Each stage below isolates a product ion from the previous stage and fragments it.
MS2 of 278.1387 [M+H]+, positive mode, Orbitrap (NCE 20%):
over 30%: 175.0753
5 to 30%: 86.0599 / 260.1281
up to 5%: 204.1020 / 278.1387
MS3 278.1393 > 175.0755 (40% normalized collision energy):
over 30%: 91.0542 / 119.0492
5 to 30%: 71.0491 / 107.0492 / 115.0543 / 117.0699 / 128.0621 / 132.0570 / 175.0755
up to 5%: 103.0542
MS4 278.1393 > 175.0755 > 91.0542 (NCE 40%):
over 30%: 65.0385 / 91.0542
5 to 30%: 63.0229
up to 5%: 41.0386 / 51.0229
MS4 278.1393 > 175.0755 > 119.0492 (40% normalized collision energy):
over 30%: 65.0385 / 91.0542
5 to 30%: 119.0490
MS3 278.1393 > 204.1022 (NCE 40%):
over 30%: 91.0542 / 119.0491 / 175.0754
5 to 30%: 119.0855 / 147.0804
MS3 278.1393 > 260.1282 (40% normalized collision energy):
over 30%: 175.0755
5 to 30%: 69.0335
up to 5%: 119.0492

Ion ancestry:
C15H20NO4+ -(C4H9NO2)-> C11H11O2+ -(C4H4O2)-> C7H7+
C15H20NO4+ -(C4H9NO2)-> C11H11O2+ -(C3H4O)-> C8H7O+
C15H20NO4+ -(C3H6O2)-> C12H14NO2+
C15H20NO4+ -(H2O)-> C15H18NO3+
Molecular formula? C15H19NO4. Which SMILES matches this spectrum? CC(CNC(=O)c1cccc(C2CCOC2)c1)C(=O)O.
